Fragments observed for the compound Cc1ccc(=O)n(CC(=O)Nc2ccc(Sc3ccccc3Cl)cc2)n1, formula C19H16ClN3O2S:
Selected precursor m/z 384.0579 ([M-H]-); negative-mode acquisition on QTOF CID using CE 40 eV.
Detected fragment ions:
intense, >30%: 95.0380, 96.0457. moderate, 5-30%: 123.0565 [C6H7N2O-]. faint, <5%: 109.0405 [C5H5N2O-].
Ion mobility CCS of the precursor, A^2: 199.6
